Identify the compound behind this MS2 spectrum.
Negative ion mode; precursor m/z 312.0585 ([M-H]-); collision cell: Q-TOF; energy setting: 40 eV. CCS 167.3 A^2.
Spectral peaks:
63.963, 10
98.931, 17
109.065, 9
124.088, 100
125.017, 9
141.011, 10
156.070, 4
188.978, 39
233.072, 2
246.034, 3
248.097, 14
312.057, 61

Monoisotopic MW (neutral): 313.0652
Fragmentation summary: 188.978 C7H6ClO2S-, 125.017 C7H6Cl-, 124.088 C6H10N3-, 63.963 O2S-
m/z 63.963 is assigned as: O2S-
Formula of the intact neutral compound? C13H16ClN3O2S
From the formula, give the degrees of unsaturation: 7
Functional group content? aniline nitrogen, sulfonamide, benzene ring, pyrazole, aryl chloride
Give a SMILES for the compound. Cc1ccc(S(=O)(=O)Nc2c(C)c(C)nn2C)c(Cl)c1
